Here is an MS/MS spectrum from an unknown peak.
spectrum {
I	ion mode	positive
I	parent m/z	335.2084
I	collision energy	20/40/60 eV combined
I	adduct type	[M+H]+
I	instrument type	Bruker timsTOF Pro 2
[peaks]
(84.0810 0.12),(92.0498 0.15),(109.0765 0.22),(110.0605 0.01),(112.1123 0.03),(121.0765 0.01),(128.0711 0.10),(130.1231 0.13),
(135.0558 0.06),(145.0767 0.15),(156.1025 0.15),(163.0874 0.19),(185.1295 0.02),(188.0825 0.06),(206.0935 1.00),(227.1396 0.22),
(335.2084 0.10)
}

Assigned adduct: [M+H]+. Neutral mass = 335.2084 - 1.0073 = 334.2011 Da.
Exam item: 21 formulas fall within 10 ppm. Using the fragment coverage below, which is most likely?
C10H26N10OS -0.2 ppm, 65%
C17H26N4O3 +1.9 ppm, 100%
C12H27ClN8O +4.5 ppm, 66%
C11H27N8O2P +5.0 ppm, 44%
C13H22N10O +9.9 ppm, 43%
Flag: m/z 185.1295 has no C12H27ClN8O-derived formula; C17H26N4O3 gives C9H17N2O2+.
The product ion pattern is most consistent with C17H26N4O3 (mass error +1.9 ppm, RDBE 7).
Fragment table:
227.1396 C11H19N2O3+, loss of C6H8N2
206.0935 C10H12N3O2+, loss of C7H15NO
163.0874 C9H11N2O+, loss of C8H16N2O2
109.0765 C6H9N2+, loss of C11H18N2O3
92.0498 C6H6N+, loss of C11H21N3O3
Proposed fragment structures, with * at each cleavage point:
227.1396 *C(=O)CCNC(=O)N1CCC(OCC)CC1
206.0935 *C(=O)NCCC(=O)Nc1ccc(C)cn1
163.0874 *CCC(=O)Nc1ccc(C)cn1
109.0765 *Nc1ccc(C)cn1
What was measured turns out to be CCOC1CCN(C(=O)NCCC(=O)Nc2ccc(C)cn2)CC1, i.e. C17H26N4O3.
